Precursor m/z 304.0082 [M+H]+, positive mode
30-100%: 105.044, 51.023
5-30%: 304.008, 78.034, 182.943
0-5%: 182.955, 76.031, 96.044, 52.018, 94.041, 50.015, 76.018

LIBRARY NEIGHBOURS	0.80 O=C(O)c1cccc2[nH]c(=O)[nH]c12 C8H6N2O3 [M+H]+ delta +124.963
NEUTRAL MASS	303.0007
FORMULA	C13H10BrN3O
GROUPS	amide; benzene ring; pyridine; aryl bromide
SMILES	O=C(NN=Cc1ccncc1)c1ccccc1Br
INSTRUMENT	Orbitrap ID-X, MSn scans merged into one pseudo-MS2
COLLISION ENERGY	stepped or merged NCE 20/30/40/60
